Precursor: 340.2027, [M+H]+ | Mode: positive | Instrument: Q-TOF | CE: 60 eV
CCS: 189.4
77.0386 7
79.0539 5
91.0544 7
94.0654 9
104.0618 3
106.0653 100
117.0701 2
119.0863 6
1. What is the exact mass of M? 339.1947
2. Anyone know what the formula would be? C20H25N3O2
3. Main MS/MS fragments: 119.0863 C9H11+, 106.0653 C7H8N+, 94.0654 C6H8N+, 91.0544 C7H7+, 77.0386 C6H5+
4. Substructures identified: amide; urea; benzene ring
5. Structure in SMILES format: CCNC(=O)c1ccc(CNC(=O)NCc2ccc(CC)cc2)cc1
